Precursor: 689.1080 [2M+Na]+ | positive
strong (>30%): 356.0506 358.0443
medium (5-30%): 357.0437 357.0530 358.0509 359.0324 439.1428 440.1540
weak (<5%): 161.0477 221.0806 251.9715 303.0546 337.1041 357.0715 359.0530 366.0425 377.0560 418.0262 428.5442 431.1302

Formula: C14H17ClFNO3S
Instrument: Bruker timsTOF Pro 2
Collision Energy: 20/40/60 eV combined
Ccs: 248.5
